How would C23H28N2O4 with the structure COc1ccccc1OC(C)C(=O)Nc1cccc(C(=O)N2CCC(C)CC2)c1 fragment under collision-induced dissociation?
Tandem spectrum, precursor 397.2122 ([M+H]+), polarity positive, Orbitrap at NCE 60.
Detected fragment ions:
55.054 274
95.049 322
120.044 490
146.060 472
174.055 817
218.141 411
245.165 269
273.160 999
